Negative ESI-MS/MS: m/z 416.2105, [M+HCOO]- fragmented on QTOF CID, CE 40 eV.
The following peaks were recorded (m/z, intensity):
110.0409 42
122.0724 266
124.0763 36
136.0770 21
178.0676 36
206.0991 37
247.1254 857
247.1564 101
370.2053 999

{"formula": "C20H26FN5O", "smiles": "CC(C)(NC(=O)C1CCN(c2ccccc2F)C1)c1nnc2n1CCCC2"}
